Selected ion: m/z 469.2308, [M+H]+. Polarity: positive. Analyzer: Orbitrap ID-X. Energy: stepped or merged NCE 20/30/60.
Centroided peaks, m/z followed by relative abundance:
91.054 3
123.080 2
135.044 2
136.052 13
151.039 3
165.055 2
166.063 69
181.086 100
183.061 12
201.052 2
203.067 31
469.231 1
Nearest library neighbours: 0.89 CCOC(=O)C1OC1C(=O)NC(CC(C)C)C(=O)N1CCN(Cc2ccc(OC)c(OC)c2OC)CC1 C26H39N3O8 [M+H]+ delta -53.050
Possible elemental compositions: C27H30F2N2O3 (+2.3 ppm), C25H32F4N2S (+2.8 ppm), C17H36F4N4O2S2 (+4.1 ppm); 91 CHNOPSFCl formulas within 5 ppm
Elemental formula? C27H30F2N2O3
Class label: Benzene and substituted derivatives / Diphenylmethanes
Please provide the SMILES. COc1ccc(CN2CCN(C(c3ccc(F)cc3)c3ccc(F)cc3)CC2)c(OC)c1OC
Which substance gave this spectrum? lomerizine
